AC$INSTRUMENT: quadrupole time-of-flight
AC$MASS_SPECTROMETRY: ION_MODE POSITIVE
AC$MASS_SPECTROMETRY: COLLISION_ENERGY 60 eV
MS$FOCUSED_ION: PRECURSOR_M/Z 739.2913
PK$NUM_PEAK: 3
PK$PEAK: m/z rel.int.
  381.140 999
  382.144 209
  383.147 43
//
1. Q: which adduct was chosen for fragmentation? [2M+Na]+
2. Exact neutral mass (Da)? 358.1504
3. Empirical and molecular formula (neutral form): C17H21F3N2O3
